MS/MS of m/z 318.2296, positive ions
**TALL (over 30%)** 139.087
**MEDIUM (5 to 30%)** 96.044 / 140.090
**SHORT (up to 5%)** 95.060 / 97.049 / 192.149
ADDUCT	[M+H]+
CANDIDATE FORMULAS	C17H27N5O (+2.4 ppm), C15H32N3O2P (-2.8 ppm), C16H32ClN3O (-3.4 ppm), C12H27F4N5 (+6.5 ppm), C14H31N5OS (-8.2 ppm); 8 CHNOPSFCl formulas within 10 ppm
FORMULA	C17H27N5O
PRECURSOR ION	C17H28N5O+
FRAGMENTS	139.087 C7H11N2O+, 96.044 C5H6NO+
RDBE	7
SMILES	Cc1cc(CN(C)CC2CCCN(C)C2c2ccnn2C)no1
INSTRUMENT	Bruker timsTOF Pro 2
COLLISION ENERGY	40 eV
CCS	172.9
